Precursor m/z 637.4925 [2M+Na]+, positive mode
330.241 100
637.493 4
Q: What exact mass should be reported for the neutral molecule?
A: 307.2511
Q: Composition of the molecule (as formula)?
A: C19H33NO2
Q: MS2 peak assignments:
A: 330.241 C19H33NNaO2+
Q: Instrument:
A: Bruker timsTOF Pro 2
Q: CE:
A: 20 eV
Q: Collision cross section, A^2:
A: 266.2
